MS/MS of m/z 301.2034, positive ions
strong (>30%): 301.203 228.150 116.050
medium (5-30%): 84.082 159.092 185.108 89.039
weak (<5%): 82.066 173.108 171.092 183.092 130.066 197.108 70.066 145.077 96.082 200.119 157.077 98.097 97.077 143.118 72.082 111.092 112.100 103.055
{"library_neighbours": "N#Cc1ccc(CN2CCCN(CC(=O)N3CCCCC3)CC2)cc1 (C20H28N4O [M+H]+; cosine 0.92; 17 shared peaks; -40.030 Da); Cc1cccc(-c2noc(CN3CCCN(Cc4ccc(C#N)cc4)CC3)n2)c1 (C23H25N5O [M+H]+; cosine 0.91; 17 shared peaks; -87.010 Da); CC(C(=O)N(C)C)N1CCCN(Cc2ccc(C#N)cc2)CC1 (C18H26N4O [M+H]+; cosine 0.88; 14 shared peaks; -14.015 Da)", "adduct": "[M+H]+", "formula": "C17H24N4O", "fragments": "228.150 C14H18N3+, 185.108 C12H13N2+, 159.092 C10H11N2+, 116.050 C8H6N+, 84.082 C5H10N+", "smiles": "c1ccc(CN2CCCN(CC(=O)N(C)C)CC2)cc1C#N", "instrument": "Bruker timsTOF Pro 2", "collision_energy": "stepped 20/40/60 eV", "ccs": "171.9"}
